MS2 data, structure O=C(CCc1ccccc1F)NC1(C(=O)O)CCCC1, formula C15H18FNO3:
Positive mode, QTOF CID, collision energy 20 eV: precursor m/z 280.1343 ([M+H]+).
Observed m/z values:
(84.0808, 85) "C5H10N+"; (123.0609, 37) "C8H8F+"; (130.0868, 100) "C6H12NO2+"; (151.0557, 8) "C9H8FO+"; (234.1297, 20) "C14H17FNO+"
Collision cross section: 157.1
